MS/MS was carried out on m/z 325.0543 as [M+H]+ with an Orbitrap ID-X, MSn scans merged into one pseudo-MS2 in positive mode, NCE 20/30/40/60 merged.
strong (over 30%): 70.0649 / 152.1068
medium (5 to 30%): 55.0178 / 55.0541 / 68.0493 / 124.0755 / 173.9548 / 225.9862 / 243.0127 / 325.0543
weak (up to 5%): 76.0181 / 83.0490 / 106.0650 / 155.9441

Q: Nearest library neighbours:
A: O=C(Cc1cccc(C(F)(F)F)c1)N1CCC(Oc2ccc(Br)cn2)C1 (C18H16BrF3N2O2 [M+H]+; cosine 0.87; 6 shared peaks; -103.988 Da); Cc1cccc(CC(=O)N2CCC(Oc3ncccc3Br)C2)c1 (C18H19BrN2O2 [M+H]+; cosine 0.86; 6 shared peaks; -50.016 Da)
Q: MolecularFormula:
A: C14H17BrN2O2
Q: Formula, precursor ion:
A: C14H18BrN2O2+
Q: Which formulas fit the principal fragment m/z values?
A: 173.9548 C5H5BrNO+, 152.1068 C9H14NO+, 124.0755 C7H10NO+, 70.0649 C4H8N+, 55.0541 C4H7+
Q: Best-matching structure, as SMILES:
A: O=C(C1CCC1)N1CCC(Oc2ccc(Br)cn2)C1
